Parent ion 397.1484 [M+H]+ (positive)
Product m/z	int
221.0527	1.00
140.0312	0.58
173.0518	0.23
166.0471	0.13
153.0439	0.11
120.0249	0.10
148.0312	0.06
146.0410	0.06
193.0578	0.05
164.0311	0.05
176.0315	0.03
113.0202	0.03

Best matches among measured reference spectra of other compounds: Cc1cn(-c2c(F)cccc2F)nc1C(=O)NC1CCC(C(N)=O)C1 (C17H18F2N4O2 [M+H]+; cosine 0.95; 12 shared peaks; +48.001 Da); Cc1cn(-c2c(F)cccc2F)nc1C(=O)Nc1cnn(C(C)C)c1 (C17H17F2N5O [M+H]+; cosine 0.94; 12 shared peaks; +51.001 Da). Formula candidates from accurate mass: C12H20F3N8O2P (+3.1 ppm), C21H18F2N4O2 (+3.4 ppm), C15H25F5O4S (+4.4 ppm), C16H27F2N2O3PS (-9.3 ppm); 146 CHNOPSFCl formulas within 10 ppm. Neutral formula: C21H18F2N4O2. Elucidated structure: Cc1cn(-c2c(F)cccc2F)nc1C(=O)Nc1ccc2c(c1)C(=O)N(C)CC2. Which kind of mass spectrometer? Bruker timsTOF Pro 2. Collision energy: 60 eV. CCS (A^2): 202.0.
